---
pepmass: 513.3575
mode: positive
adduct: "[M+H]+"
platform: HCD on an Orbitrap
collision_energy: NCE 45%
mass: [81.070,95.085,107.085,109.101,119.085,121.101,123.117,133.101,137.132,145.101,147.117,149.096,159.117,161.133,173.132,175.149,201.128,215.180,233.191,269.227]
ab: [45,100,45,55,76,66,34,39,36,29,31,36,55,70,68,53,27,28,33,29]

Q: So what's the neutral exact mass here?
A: 512.3502
Q: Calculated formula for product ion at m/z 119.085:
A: C9H11+
Q: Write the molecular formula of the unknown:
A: C32H48O5
Q: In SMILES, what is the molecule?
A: CC(=O)OC1CCC2(C)C(CCC3(C)C2C(=O)C=C2C4C(C)C(C)CCC4(C)CCC23C)C1(C)C(=O)O
Q: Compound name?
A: AKBA
Q: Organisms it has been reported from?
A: Boswellia sacra, Boswellia serrata and 1 more
